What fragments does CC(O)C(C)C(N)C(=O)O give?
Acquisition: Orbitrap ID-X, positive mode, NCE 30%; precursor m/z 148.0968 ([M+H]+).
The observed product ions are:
42.0338,6 (C2H4N+)
57.0697,9 (C4H9+)
58.0650,47 (C3H8N+)
67.0540,8 (C5H7+)
74.0234,100 (C2H4NO2+)
84.0806,42 (C5H10N+)
86.0962,3 (C5H12N+)
95.0489,6 (C6H7O+)
102.0911,5 (C5H12NO+)
113.0596,4 (C6H9O2+)
130.0862,2 (C6H12NO2+)
